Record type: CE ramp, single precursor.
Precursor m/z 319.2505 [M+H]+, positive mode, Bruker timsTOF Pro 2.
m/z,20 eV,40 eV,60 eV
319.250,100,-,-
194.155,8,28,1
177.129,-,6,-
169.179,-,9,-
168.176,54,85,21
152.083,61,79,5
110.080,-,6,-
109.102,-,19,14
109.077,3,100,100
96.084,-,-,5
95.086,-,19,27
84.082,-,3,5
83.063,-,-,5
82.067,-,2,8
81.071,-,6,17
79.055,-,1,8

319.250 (C18H31N4O+) rules the low-energy spectrum, and 109.077 (C6H9N2+) rules the high-energy one.
Q: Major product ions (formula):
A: 194.155 C12H20NO+, 168.176 C11H22N+, 152.083 C7H10N3O+, 109.102 C8H13+, 109.077 C6H9N2+, 95.086 C7H11+, 81.071 C6H9+
Q: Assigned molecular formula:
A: C18H30N4O
Q: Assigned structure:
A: Cn1ccc(CCNC(=O)N2CCCC3(CCCCC3)CC2)n1
Q: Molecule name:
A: N-[2-(1-methyl-1H-pyrazol-3-yl)ethyl]-9-azaspiro[5.6]dodecane-9-carboxamide
